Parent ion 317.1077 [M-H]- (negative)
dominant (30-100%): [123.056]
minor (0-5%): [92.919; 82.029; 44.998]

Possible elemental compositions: C15H18N4O2S (-0.2 ppm), C13H20FN2O4P (+1.6 ppm), C12H16F2N4O4 (+3.2 ppm); 29 CHNOPSFCl formulas within 5 ppm. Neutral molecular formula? C15H18N4O2S. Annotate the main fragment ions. 82.029 C4H4NO-. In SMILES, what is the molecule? Cc1cc(OC2CCN(C(=O)Nc3cccs3)C2)nc(C)n1. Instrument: Orbitrap ID-X. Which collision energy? NCE 60.
